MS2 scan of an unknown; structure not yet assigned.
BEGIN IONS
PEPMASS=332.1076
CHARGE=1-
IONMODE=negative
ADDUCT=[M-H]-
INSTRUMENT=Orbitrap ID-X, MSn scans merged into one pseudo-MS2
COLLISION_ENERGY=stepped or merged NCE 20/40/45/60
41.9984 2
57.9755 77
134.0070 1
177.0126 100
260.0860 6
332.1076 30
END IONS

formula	C16H19N3O3S
smiles	CCOC(=O)N1CCC(n2c(=S)[nH]c3ccccc3c2=O)CC1
